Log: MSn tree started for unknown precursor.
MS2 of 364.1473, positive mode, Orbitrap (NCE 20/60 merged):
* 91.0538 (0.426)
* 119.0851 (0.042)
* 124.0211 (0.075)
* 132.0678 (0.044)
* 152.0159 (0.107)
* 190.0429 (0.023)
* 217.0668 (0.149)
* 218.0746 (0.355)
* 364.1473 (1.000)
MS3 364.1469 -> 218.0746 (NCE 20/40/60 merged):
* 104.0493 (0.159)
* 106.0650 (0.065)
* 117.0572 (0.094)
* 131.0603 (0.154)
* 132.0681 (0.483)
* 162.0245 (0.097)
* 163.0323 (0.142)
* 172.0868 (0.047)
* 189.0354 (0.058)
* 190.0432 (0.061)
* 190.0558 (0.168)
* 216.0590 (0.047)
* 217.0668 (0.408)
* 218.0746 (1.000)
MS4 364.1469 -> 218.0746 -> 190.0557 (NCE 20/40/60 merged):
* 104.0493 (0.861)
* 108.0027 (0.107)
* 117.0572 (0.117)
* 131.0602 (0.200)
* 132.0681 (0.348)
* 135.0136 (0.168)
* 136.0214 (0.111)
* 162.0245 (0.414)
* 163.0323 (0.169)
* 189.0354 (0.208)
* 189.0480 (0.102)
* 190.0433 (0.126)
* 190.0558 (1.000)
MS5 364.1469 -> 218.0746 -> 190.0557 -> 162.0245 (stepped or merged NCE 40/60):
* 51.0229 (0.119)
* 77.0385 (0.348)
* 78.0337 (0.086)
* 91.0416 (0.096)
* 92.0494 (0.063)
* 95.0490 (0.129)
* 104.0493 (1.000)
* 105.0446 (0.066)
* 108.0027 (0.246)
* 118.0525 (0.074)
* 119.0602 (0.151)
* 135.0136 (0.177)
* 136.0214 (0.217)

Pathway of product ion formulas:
C21H22N3OS+ -(C10H10O)-> C11H12N3S+ -(CH2N)-> C10H10N2S+ -(C2H4)-> C8H6N2S+
- Precursor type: [M+H]+
- Determine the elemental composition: C21H21N3OS
- Structure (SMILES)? CCC(C(=O)Nc1cccc(-c2cn3c(n2)SCC3)c1)c1ccccc1
